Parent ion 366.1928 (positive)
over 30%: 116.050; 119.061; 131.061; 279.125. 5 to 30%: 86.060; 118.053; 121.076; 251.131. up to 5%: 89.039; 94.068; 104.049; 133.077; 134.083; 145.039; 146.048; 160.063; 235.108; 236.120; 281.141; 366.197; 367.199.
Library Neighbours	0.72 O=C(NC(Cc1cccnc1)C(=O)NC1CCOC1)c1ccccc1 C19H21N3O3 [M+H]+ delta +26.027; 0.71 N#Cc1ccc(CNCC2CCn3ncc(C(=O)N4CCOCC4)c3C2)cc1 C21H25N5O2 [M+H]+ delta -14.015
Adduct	[M+H]+
Neutral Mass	365.1852
Candidate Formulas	C20H23N5O2 (+1.0 ppm), C14H28ClN5O4 (+7.0 ppm), C10H26F3N7O2S (+9.4 ppm); 41 CHNOPSFCl formulas within 10 ppm
Formula	C20H23N5O2
Precursor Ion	C20H24N5O2+
Neutral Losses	C4H9NO (morpholine) to 279.125
Smiles	c1cc(CN2CCOCC2)cc(-c2noc(C3CCc4cn[nH]c4C3)n2)c1
Name	6-(3-{3-[(morpholin-4-yl)methyl]phenyl}-1,2,4-oxadiazol-5-yl)-4,5,6,7-tetrahydro-1H-indazole
Instrument	Bruker timsTOF Pro 2
Collision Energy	40 eV
Ccs	180.7
